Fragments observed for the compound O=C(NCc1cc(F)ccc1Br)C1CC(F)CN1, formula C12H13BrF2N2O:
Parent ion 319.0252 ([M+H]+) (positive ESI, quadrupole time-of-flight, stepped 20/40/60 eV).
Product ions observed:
strong (>30%): 88.056 319.025 186.955
medium (5-30%): 203.982 68.050
weak (<5%): 108.037
Ion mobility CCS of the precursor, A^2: 163.8
